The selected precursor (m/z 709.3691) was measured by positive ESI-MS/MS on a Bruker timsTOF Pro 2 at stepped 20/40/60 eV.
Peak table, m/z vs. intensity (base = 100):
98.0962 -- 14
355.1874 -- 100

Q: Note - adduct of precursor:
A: [2M+H]+
Q: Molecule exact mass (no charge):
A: 354.1804
Q: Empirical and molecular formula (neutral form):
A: C18H22N6O2
Q: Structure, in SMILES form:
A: CN1CCC(n2nnc3c2CC(c2nc(-c4ccco4)no2)CC3)CC1
Q: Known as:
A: 6-[3-(furan-2-yl)-1,2,4-oxadiazol-5-yl]-1-(1-methylpiperidin-4-yl)-4,5,6,7-tetrahydro-1H-1,2,3-benzotriazole
